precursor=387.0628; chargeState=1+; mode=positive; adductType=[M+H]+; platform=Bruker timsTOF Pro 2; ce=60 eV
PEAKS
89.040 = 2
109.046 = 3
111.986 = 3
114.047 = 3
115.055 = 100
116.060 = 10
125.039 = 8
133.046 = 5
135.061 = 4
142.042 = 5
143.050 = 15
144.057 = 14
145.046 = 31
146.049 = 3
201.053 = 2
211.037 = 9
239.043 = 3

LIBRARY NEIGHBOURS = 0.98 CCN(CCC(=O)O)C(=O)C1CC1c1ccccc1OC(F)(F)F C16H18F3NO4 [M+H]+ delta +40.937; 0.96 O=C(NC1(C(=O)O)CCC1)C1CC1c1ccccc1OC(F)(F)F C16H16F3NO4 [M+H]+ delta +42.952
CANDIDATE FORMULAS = C16H13F3N2O4S (+1.8 ppm), C15H16Cl2F4N2O (-5.3 ppm), C14H11ClN10S (-5.7 ppm), C13H15Cl2F3N4O2 (+8.1 ppm), C17H19ClO6S (-9.2 ppm); 224 CHNOPSFCl formulas within 10 ppm
FORMULA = C16H13F3N2O4S
FRAGMENTS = 211.037 C11H6F3O+; 145.046 C7H7F2O+; 144.057 C10H8O+; 142.042 C10H6O+; 125.039 C7H6FO+
GROUPS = carboxylic acid, amide, benzene ring, thiazole, trifluoromethyl
SMILES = c1(CNC(=O)C2CC2c2ccccc2OC(F)(F)F)nc(C(=O)O)cs1
